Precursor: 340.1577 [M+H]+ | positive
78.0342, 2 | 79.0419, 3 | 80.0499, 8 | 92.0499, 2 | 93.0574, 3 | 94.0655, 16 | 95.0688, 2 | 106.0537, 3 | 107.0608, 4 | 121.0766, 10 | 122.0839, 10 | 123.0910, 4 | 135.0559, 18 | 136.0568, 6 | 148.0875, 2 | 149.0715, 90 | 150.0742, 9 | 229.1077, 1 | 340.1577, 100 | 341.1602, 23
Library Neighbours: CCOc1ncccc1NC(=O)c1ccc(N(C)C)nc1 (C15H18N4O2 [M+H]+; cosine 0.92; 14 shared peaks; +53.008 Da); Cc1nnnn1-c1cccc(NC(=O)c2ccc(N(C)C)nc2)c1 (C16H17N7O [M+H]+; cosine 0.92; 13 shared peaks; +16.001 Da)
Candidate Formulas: C17H25NO4S (0.0 ppm), C18H18FN5O (+2.6 ppm), C10H19F6N5O (+3.1 ppm), C15H24F3NO2S (+7.2 ppm); 42 CHNOPSFCl formulas within 10 ppm
Formula: C18H18FN5O
Rdbe: 12
Groups: amide; benzene ring; pyridine; pyrazole; aryl fluoride
Smiles: Cc1c(NC(=O)c2ccc(N(C)C)nc2)cnn1-c1ccccc1F
Instrument: Bruker timsTOF Pro 2
Collision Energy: 20/40/60 eV combined
Ccs: 180.9
